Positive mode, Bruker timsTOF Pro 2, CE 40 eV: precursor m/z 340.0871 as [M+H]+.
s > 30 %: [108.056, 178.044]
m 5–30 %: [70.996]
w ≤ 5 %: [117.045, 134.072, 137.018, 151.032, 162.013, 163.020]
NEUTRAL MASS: 339.0790
PRECURSOR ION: C16H14N5O2S+
FRAGMENTS: 178.044 C8H8N3S+
FORMULA: C16H13N5O2S
RDBE: 13
GROUPS: benzene ring; pyrazole; thiazole
SMILES: Cn1cc(-c2nc(COc3ccc(-c4nnco4)cc3)cs2)cn1
NAME: 2-(4-{[2-(1-methyl-1H-pyrazol-4-yl)-1,3-thiazol-4-yl]methoxy}phenyl)-1,3,4-oxadiazole
